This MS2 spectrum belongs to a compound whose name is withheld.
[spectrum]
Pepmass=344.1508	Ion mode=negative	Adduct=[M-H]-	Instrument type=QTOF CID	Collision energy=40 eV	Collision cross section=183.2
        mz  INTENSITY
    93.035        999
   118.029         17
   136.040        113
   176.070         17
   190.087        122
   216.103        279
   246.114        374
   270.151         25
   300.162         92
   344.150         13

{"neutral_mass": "345.1576", "precursor_ion": "C19H22NO5-", "fragments": "300.162 C18H22NO3-, 246.114 C14H16NO3-, 216.103 C13H14NO2-, 190.087 C11H12NO2-, 136.040 C7H6NO2-, 93.035 C6H5O-", "neutral_losses": "CO2 (carbon dioxide) to 300.162", "formula": "C19H23NO5", "rdbe": "9", "groups": "carboxylic acid; amide; benzene ring; pyrrolidine", "smiles": "O=C(c1ccccc1OCC1CC1)N1CC2COCCC2(C(=O)O)C1"}
